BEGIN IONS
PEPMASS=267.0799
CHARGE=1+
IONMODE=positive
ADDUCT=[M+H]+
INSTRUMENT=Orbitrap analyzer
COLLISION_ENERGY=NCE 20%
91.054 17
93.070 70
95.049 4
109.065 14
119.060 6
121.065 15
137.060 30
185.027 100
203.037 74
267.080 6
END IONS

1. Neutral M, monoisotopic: 266.0725
2. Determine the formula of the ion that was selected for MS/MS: C12H15N2O3S+
3. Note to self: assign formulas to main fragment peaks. 185.027 C8H9O3S+; 121.065 C8H9O+; 109.065 C7H9O+; 93.070 C7H9+; 91.054 C7H7+
4. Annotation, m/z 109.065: C7H9O+
5. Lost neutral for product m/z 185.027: C4H6N2
6. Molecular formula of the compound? C12H14N2O3S
7. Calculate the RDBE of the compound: 7
8. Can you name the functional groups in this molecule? methoxy; benzene ring; pyrazole
9. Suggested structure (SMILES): COc1ccc(C)cc1S(=O)(=O)n1ccc(C)n1
